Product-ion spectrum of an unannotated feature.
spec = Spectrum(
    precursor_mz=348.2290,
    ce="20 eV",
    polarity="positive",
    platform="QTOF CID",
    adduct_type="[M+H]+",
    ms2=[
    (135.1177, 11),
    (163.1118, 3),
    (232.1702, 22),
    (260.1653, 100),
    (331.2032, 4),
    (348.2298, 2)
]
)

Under [M+H]+, neutral M equals 348.2290 - 1.0073 = 347.2217 Da.
How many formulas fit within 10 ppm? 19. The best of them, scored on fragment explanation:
C12H29N9OS +0.4 ppm, 84%
C19H29N3O3 +2.4 ppm, 100%
C13H30N7O2P +5.4 ppm, 100%
C12H26FN9O2 +6.8 ppm, 100%
C14H27F2N7O -8.0 ppm, 97%
Coverage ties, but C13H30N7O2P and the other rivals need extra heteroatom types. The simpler C19H29N3O3 is right (+2.4 ppm; RDBE 7).
How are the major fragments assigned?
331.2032 C19H27N2O3+, loss of ammonia (H3N)
260.1653 C16H22NO2+, loss of C3H8N2O
232.1702 C15H22NO+, loss of C4H8N2O2
135.1177 C10H15+, loss of C9H15N3O3
Fragments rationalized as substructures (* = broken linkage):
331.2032 *C(=O)C(C)NC(=O)C1CCCN1C(=O)C12CC3CC(CC(C3)C1)C2
260.1653 *C(=O)C1CCCN1C(=O)C12CC3CC(CC(C3)C1)C2
232.1702 *C1CCCN1C(=O)C12CC3CC(CC(C3)C1)C2
135.1177 *C12CC3CC(CC(C3)C1)C2
Verdict: 2-{[1-(adamantane-1-carbonyl)pyrrolidin-2-yl]formamido}propanamide, formula C19H29N3O3, SMILES CC(NC(=O)C1CCCN1C(=O)C12CC3CC(CC(C3)C1)C2)C(N)=O.
